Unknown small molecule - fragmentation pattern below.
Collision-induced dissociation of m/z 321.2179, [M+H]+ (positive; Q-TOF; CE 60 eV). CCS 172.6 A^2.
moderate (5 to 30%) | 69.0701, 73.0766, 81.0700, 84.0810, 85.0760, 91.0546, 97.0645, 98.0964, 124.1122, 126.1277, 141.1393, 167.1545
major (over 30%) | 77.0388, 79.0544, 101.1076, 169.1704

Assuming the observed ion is [M+H]+, M is 321.2179 - 1.0073 = 320.2106 Da.
Candidate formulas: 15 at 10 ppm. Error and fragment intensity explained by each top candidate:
C11H28N8OS -0.2 ppm, 88%
C18H28N2O3 +2.0 ppm, 100%
C12H29N6O2P +5.2 ppm, 88%
C16H25FN6 -5.8 ppm, 98%
Given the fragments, C18H28N2O3 is the most plausible formula (+2.0 ppm; RDBE 6).
How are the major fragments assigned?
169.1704 C10H21N2+, loss of C8H8O3
167.1545 C10H19N2+, loss of C8H10O3
141.1393 C8H17N2+, loss of C10H12O3
101.1076 C5H13N2+, loss of C13H16O3
91.0546 C7H7+, loss of C11H22N2O3
84.0810 C5H10N+, loss of C13H19NO3
79.0544 C6H7+, loss of C12H22N2O3
77.0388 C6H5+, loss of C12H24N2O3
69.0701 C5H9+, loss of C13H20N2O3
Observed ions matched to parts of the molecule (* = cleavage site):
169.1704 *N1CCCN(C2CCCC2)CC1
167.1545 *N1CCCN(C2CCCC2)CC1
101.1076 *N1CCCN(*)CC1
84.0810 *N(*)C1CCCC1
The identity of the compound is O=C(O)C1(C(=O)N2CCCN(C3CCCC3)CC2)CC=CCC1, formula C18H28N2O3.
